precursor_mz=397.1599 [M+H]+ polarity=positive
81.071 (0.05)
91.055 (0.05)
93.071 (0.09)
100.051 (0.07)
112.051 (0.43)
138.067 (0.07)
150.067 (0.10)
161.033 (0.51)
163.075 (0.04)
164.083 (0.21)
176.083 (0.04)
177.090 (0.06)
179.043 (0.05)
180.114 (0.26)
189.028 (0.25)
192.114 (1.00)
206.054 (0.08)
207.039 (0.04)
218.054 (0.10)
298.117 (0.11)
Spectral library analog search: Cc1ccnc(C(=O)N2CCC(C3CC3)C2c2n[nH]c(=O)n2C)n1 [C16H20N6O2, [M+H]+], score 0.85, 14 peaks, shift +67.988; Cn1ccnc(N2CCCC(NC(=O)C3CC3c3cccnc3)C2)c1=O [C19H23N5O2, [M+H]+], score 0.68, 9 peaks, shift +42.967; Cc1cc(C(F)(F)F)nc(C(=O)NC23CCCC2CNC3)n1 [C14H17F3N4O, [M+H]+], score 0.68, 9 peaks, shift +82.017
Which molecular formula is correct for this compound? C17H19F3N6O2
Sum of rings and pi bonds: 10
Structural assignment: Cc1cc(C(F)(F)F)nc(C(=O)N2CCC(C3CC3)C2c2n[nH]c(=O)n2C)n1
MS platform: Bruker timsTOF Pro 2
Energy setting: 40 eV
Collision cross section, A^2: 183.6
